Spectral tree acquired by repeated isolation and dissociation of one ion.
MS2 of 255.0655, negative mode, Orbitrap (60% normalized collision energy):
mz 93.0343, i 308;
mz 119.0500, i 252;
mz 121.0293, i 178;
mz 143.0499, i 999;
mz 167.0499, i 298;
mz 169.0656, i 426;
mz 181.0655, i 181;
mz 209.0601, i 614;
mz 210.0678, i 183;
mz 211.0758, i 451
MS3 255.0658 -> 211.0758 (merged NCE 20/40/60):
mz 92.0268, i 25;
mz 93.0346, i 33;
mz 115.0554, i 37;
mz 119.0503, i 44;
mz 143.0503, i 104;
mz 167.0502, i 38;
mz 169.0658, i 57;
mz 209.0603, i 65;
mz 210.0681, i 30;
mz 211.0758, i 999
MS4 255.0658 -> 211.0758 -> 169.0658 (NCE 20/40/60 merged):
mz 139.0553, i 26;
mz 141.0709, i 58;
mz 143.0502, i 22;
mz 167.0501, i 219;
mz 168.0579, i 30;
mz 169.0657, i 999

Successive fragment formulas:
C15H11O4- -(CO2)-> C14H11O2- -(C2H2O)-> C12H9O-
ADDUCT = [M-H]-
FORMULA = C15H12O4
SMILES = O=C1OC(c2ccc(O)cc2)Cc2cccc(O)c21
NAME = Hydrangenol
